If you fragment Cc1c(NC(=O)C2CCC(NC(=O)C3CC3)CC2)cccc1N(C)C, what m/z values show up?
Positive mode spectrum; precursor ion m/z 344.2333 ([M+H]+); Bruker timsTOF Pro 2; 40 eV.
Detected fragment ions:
81.071, 14 <C6H9+>
86.061, 16 <C4H8NO+>
98.097, 13 <C6H12N+>
121.077, 4 <C7H9N2+>
121.089, 6 <C8H11N+>
126.092, 16 <C7H12NO+>
134.097, 32 <C9H12N+>
136.100, 56 <C8H12N2+>
137.085, 4 <C8H11NO+>
149.108, 29 <C9H13N2+>
151.124, 100 <C9H15N2+>
162.079, 6 <C9H10N2O+>
163.087, 5 <C9H11N2O+>
166.123, 24 <C10H16NO+>
177.103, 46 <C10H13N2O+>
205.134, 5 <C12H17N2O+>
231.186, 5 <C15H23N2+>
244.158, 32 <C15H20N2O+>
259.181, 69 <C16H23N2O+>
